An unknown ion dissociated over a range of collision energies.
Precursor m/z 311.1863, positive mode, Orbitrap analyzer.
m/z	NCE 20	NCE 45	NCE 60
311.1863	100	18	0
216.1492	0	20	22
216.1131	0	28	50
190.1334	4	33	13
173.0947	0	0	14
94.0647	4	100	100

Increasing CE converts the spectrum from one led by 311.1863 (C18H23N4O+) to one led by 94.0647 (C6H8N+).
Which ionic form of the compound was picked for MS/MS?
[M+H]+
Formula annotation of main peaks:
216.1492 C13H18N3+, 216.1131 C12H14N3O+, 190.1334 C11H16N3+, 173.0947 C10H11N3+, 94.0647 C6H8N+
Best-fit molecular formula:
C18H22N4O
Write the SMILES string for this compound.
CC(C)Cc1nc2ccc(NC(=O)C(C)n3cccc3)cc2[nH]1
